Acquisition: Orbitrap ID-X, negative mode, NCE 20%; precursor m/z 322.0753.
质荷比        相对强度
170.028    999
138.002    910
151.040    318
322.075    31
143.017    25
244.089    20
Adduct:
[M-H]-
Formulas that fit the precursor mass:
C15H17NO5S (-0.5 ppm), C10H18ClN5O3S (+2.1 ppm), C13H14ClF4N3 (+4.1 ppm); 32 CHNOPSFCl formulas within 5 ppm
Empirical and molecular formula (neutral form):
C15H17NO5S
Give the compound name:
6-{[3-(methoxycarbonyl)-5-methylthiophen-2-yl]carbamoyl}cyclohex-3-ene-1-carboxylic acid
Tentative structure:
C1(C(=O)O)CC=CCC1C(=O)Nc1sc(C)cc1C(=O)OC
